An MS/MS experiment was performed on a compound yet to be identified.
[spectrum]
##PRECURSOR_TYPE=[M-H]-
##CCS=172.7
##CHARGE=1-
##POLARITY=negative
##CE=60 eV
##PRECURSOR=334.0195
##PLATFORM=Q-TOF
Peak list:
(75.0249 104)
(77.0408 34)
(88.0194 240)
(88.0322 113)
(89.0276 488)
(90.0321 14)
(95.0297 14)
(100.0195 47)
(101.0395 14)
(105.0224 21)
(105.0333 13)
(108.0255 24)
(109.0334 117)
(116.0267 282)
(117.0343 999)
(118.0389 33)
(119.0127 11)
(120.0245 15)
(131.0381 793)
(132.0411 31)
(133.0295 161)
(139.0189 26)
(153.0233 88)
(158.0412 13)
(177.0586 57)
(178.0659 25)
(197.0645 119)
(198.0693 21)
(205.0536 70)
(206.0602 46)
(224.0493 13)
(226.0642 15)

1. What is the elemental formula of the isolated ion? C15H9FNO5S-
2. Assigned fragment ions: 117.0343 C8H5O-; 116.0267 C8H4O-; 100.0195 C7H2N-; 89.0276 C6H3N-; 88.0322 C7H4-; 88.0194 C6H2N-
3. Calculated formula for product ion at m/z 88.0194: C6H2N-
4. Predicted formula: C15H10FNO5S
5. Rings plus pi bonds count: 11
6. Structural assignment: O=C(O)c1ccc(NS(=O)(=O)c2cc3ccccc3o2)c(F)c1
7. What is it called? 4-(1-benzofuran-2-sulfonamido)-3-fluorobenzoic acid
